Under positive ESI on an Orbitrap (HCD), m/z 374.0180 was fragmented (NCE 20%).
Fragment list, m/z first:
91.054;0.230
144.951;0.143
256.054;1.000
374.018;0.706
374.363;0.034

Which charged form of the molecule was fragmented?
[M+H]+
Candidate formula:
C17H12ClN3OS2
What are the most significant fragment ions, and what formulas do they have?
256.054 C13H10N3OS+, 144.951 C5H2ClOS+, 91.054 C7H7+
Structure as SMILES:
N#Cc1c(NCc2ccccc2)sc(C(=O)c2ccc(Cl)s2)c1N
